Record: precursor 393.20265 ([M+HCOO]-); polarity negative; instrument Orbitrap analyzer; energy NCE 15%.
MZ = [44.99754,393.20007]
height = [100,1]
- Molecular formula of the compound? C19H28N2O4
- What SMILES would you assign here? c1cc(C2(CNC(=O)NC3CCOCC3)CCOCC2)ccc1OC
